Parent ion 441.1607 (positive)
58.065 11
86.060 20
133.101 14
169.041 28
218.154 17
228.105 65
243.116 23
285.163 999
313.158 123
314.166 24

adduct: [M+H]+
candidate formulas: C21H29ClN2O4S (-0.5 ppm), C15H24F3N6O4P (-3.3 ppm), C14H25F5N4O4S (+4.0 ppm), C20H26FN2O6P (+4.9 ppm); 120 CHNOPSFCl formulas within 5 ppm
formula: C21H29ClN2O4S
fragments: 313.158 C15H25N2O3S+, 285.163 C14H25N2O2S+, 228.105 C11H18NO2S+
groups: amide, sulfonamide, benzene ring, aryl chloride
smiles: C12CC3CC(CC(NS(C)(=O)=O)(C3)C1)C2NC(=O)C(C)(C)Oc1ccc(Cl)cc1
instrument: Orbitrap ID-X
collision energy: 30% (normalized)
